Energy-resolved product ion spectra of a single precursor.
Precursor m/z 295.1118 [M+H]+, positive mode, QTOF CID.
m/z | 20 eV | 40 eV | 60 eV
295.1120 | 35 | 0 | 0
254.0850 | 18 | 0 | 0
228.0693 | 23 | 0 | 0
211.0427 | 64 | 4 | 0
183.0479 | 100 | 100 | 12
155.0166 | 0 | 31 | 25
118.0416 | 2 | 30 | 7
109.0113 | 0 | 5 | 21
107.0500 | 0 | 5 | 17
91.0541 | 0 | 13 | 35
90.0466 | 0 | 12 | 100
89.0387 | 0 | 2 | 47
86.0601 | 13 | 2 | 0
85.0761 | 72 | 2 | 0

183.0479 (C9H11O2S+) is most intense at low collision energy but is overtaken by 90.0466 (C7H6+) at high collision energy.
1. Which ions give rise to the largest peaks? 254.0850 C12H16NO3S+, 228.0693 C10H14NO3S+, 211.0427 C10H11O3S+, 183.0479 C9H11O2S+, 155.0166 C7H7O2S+, 118.0416 C8H6O+, 109.0113 C6H5S+, 91.0541 C7H7+
2. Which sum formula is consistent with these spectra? C14H18N2O3S
3. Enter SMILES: CCS(=O)(=O)c1cccc(CC(=O)NC(C)CC#N)c1
